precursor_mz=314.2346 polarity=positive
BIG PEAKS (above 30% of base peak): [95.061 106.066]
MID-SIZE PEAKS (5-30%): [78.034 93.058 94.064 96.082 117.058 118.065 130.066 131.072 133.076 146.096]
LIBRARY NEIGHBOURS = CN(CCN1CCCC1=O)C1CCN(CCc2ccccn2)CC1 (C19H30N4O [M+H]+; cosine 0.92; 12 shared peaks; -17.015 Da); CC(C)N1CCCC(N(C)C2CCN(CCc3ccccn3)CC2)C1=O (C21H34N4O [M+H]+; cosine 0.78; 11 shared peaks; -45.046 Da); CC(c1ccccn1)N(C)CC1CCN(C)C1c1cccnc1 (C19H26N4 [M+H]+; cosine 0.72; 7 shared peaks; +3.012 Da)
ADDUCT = [M+H]+
FORMULA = C18H27N5
RDBE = 8
SMILES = CN(Cc1nccn1C)C1CCN(CCc2ccccn2)CC1
INSTRUMENT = Bruker timsTOF Pro 2
COLLISION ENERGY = 60 eV
CCS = 171.1
